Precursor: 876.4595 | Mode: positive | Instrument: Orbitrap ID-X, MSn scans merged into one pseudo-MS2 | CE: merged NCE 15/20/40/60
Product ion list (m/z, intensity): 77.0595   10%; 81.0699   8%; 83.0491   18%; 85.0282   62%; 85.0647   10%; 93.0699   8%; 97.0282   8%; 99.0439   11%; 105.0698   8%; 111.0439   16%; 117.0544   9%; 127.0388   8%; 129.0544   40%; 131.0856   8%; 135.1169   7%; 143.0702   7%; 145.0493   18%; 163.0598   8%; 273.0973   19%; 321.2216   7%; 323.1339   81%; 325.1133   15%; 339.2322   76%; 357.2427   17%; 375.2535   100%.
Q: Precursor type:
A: [M+NH4]+
Q: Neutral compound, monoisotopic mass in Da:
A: 858.4249
Q: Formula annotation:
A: C42H66O18
Q: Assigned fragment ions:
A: 375.2535 C23H35O4+; 339.2322 C23H31O2+; 323.1339 C13H23O9+
Q: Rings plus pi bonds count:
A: 10
Q: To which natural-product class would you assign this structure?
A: Terpenoids; Steroids
Q: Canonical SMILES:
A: COC1C(O)C(OC2CCC3(C)C(CCC4C3CCC3(C)C(C5=CC(=O)OC5)CCC43O)C2)OC(C)C1OC1OC(COC2OC(CO)C(O)C(O)C2O)C(O)C(O)C1O
Q: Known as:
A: Thevetin B
Q: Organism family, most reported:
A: Apocynaceae
